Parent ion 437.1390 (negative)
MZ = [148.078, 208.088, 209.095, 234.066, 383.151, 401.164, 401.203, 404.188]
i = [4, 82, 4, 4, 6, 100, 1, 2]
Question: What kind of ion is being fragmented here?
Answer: [M+Cl]-
Question: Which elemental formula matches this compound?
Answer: C23H22N4O3
Question: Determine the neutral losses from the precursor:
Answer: ClH (hydrogen chloride) to 401.164
Question: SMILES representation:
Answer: c1(-c2ccccc2NC(=O)CN2C(=O)C3CCCCC3C2=O)nc2ccccc2[nH]1
Question: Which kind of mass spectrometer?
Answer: Bruker timsTOF Pro 2
Question: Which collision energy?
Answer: 20/40/60 eV combined
Question: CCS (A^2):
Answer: 206.3
